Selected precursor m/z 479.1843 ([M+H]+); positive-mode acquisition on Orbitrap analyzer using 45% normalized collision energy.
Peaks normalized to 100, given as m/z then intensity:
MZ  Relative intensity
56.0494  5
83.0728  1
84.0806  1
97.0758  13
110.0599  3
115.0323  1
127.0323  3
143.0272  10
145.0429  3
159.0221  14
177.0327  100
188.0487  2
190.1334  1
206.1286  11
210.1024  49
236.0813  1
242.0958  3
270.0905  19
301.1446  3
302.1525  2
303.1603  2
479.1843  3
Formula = C24H26N6O3S
Name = N-[4-(1H-1,3-BENZODIAZOL-2-YL)PHENYL]-1-[(1-ETHYL-1H-IMIDAZOL-4-YL)SULFONYL]PIPERIDINE-3-CARBOXAMIDE
Smiles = c1cc(-c2nc3ccccc3[nH]2)ccc1NC(=O)C1CCCN(S(=O)(=O)c2cn(CC)cn2)C1
